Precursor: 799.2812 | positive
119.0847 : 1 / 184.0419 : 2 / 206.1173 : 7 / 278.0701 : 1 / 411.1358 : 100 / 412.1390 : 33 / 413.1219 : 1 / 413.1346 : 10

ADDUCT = [2M+Na]+
NEUTRAL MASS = 388.1457
FORMULA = C20H24N2O4S
PRECURSOR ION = C40H48N4NaO8S2+
FRAGMENTS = 206.1173 C12H16NO2+
GROUPS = amide; sulfonamide; benzene ring
SMILES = CC(c1ccc(S(N)(=O)=O)cc1)N(C)C(=O)COc1ccc2c(c1)CCC2
INSTRUMENT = Bruker timsTOF Pro 2
COLLISION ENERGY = 60 eV
CCS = 270.1
